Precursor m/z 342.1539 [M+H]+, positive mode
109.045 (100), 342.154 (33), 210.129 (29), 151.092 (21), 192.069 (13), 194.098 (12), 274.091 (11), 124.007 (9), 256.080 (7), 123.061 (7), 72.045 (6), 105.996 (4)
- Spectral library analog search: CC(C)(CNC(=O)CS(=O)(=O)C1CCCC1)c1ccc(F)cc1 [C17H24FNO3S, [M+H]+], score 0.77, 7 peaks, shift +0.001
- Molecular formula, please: C17H24FNO3S
- Main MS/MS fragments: 274.091 C12H17FNO3S+; 256.080 C12H15FNO2S+; 210.129 C12H17FNO+; 194.098 C11H13FNO+; 192.069 C7H14NO3S+; 151.092 C10H12F+; 124.007 C2H6NO3S+; 109.045 C7H6F+
- Any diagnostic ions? 109.045 = fluorobenzyl
- Connectivity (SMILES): CC(C)(CNC(=O)CS(=O)(=O)C1CCCC1)c1cccc(F)c1
- Instrument: Bruker timsTOF Pro 2
- CE: stepped 20/40/60 eV
- Collision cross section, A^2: 179.8
